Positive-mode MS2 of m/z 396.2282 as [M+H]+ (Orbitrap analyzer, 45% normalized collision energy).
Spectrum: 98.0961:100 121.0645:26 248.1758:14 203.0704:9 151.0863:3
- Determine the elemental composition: C23H29N3O3
- Structural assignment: COc1ccccc1CC(=O)N1CCC(Cn2nc3c(cc2=O)CCCC3)CC1
